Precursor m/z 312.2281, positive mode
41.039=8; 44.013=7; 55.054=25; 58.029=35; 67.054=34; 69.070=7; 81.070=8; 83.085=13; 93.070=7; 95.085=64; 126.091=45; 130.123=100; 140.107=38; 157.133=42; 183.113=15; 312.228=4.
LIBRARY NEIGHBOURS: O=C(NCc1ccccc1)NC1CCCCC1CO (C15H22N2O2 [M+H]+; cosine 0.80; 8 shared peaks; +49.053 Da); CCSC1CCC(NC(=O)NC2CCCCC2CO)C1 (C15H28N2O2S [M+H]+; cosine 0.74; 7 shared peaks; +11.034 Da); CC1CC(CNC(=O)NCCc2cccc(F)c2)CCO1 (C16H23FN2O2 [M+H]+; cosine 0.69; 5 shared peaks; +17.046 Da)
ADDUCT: [M+H]+
CANDIDATE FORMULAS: C16H29N3O3 (-0.2 ppm), C14H31F2N3S (+0.5 ppm), C9H29N9OS (-2.4 ppm), C13H30FN3O4 (-3.9 ppm); 7 CHNOPSFCl formulas within 5 ppm
FORMULA: C16H29N3O3
SMILES: CNC(=O)C1CCC(NC(=O)NC2CCCCC2CO)CC1
INSTRUMENT: Orbitrap ID-X, MSn scans merged into one pseudo-MS2
COLLISION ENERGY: NCE 20/30/40/60 merged
